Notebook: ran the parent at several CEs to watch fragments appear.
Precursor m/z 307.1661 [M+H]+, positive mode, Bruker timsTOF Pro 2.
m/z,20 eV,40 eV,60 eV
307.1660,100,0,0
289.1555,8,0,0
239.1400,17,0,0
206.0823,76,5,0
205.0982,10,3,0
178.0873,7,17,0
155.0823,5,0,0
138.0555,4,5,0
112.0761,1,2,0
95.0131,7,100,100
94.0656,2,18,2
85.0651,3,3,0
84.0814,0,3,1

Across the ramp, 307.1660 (C16H23N2O4+) is the base peak at the low end and 95.0131 (C5H3O2+) at the high end.
Assigned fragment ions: 239.1400 C12H19N2O3+, 206.0823 C11H12NO3+, 178.0873 C10H12NO2+, 95.0131 C5H3O2+, 94.0656 C6H8N+. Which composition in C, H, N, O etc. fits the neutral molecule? C16H22N2O4. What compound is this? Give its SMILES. O=C(NCC1CCCO1)C1CCCN(C(=O)c2ccco2)C1.
